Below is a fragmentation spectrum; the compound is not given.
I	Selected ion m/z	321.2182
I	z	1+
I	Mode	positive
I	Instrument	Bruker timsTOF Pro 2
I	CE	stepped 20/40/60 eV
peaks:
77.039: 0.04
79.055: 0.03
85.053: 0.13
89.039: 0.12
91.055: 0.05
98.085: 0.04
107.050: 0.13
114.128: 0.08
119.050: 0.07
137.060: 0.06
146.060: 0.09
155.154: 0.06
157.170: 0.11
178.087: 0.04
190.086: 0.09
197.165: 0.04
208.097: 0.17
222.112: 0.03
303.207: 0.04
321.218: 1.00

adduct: [M+H]+
neutral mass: 320.2100
precursor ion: C18H29N2O3+
fragments: 208.097 C11H14NO3+; 157.170 C9H21N2+; 107.050 C7H7O+; 89.039 C7H5+; 85.053 C4H7NO+
diagnostic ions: 107.050 = hydroxybenzyl; 91.055 = benzyl/tropylium
formula: C18H28N2O3
rdbe: 6
groups: amide; alcohol; tertiary amine; benzene ring; piperazine
smiles: CC(C)CC1CN(C)CCN1C(=O)COc1ccc(CO)cc1
